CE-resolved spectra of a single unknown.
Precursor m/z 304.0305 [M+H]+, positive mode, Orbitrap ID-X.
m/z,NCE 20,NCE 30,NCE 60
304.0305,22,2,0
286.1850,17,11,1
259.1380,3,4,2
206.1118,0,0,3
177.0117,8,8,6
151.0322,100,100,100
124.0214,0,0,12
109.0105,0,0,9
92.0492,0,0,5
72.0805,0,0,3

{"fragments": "151.0322 C7H7N2S+", "formula": "C14H10ClN3OS", "smiles": "O=C(Nc1nc2ccccc2s1)Nc1ccccc1Cl", "name": "N-(1,3-benzothiazol-2-yl)-N'-(2-chlorophenyl)urea"}
